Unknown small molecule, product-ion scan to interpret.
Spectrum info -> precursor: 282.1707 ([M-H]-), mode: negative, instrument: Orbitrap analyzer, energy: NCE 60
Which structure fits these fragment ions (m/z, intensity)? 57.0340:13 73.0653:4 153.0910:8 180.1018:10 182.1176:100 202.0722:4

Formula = C15H25NO4
Smiles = CC(C)(C)OC(=O)N1CC2(CCC(CC(=O)O)CC2)C1
